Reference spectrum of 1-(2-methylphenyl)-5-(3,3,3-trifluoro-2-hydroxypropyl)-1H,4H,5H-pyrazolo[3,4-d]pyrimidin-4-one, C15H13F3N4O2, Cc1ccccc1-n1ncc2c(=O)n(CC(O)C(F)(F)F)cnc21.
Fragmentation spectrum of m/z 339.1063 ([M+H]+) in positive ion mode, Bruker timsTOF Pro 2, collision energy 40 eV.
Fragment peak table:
200.0822 -> I=100
172.0869 -> I=26
339.1070 -> I=20 "C15H14F3N4O2+"
227.0930 -> I=18 "C12H11N4O+"
145.0764 -> I=10
133.0763 -> I=9
183.0556 -> I=9
212.0825 -> I=8
155.0602 -> I=7
130.0654 -> I=5
184.0863 -> I=4
91.0553 -> I=4
158.0690 -> I=4
173.0715 -> I=4
157.0763 -> I=4
210.0652 -> I=3 "C12H8N3O+"
106.0651 -> I=3
157.0606 -> I=2
148.0865 -> I=2
